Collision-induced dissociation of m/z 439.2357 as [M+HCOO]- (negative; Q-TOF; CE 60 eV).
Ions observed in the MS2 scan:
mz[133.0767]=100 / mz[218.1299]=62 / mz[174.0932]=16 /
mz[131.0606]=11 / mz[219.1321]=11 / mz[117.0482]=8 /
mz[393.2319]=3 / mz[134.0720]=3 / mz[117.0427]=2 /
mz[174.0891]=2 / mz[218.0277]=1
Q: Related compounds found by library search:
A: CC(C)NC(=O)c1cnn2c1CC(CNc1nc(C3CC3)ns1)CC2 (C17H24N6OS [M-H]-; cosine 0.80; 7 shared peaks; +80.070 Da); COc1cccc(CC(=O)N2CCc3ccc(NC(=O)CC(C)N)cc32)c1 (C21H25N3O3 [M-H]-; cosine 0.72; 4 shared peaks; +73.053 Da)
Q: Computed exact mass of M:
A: 394.2369
Q: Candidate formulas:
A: C17H36Cl2N6 (-0.9 ppm), C23H30N4O2 (+1.6 ppm), C19H36ClFN2O3 (-6.0 ppm), C19H26N10 (+8.4 ppm); 45 CHNOPSFCl formulas within 10 ppm
Q: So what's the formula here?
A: C23H30N4O2
Q: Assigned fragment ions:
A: 218.1299 C12H16N3O-, 174.0932 C11H12NO-, 133.0767 C8H9N2-
Q: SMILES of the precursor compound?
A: CC(C)NC(=O)c1cnn2c1CC(CNC(=O)c1ccc3c(c1)CCCC3)CC2
